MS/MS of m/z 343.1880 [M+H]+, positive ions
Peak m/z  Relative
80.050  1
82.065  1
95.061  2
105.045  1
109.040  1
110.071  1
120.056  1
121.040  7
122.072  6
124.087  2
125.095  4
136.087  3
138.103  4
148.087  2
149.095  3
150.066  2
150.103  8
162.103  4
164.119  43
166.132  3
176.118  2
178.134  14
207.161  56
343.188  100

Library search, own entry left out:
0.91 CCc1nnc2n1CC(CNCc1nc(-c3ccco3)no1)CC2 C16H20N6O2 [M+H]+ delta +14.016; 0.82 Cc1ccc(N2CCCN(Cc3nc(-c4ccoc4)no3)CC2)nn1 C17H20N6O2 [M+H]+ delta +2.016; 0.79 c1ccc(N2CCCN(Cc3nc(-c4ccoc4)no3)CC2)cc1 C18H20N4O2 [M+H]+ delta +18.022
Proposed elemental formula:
C17H22N6O2
Candidate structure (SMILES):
n12c(nnc1C(C)C)CCC(CNCc1nc(-c3ccco3)no1)C2
Instrument:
Bruker timsTOF Pro 2
Energy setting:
stepped 20/40/60 eV
Collision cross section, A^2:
174.8
